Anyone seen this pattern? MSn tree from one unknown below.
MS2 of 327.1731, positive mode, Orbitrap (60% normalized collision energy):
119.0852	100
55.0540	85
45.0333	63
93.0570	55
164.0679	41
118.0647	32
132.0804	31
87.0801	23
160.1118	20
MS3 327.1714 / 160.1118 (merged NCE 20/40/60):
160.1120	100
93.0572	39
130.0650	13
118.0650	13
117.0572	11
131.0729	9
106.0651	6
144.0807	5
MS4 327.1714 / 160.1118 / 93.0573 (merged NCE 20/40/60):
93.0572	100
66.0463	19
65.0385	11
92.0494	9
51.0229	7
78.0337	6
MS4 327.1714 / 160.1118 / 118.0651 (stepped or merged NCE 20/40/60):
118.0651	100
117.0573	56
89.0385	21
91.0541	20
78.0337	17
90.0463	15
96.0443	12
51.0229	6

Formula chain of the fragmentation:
C16H27N2O3S+, minus C5H13NO3S gives C11H14N+, minus C5H7 gives C6H7N+
C16H27N2O3S+, minus C5H13NO3S gives C11H14N+, minus C3H6 gives C8H8N+
Adduct: [M+H]+
Formula: C16H26N2O3S
Smiles: O(C)CC(C)CS(=O)(=O)N1CCCC1CCc1ccccn1
